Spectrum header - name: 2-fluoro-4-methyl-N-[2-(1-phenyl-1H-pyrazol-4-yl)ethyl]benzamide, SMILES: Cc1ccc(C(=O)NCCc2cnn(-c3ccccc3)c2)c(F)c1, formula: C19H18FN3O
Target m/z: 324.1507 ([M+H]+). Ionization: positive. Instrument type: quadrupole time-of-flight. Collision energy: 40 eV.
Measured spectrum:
|Mass|rel_int|
|:---|:---|
|137.0403|1.00|
|171.0925|0.24|
|109.0452|0.10|
|104.0495|0.04|
|144.0809|0.04|
|77.0390|0.03|
|156.0684|0.02|
|130.0653|0.02|
|83.0295|0.02|
CCS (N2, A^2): 176.9
